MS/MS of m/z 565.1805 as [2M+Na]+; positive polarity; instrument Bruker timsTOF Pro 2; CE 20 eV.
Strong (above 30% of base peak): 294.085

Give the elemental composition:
C14H13N3O3
Interpreted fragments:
294.085 C14H13N3NaO3+
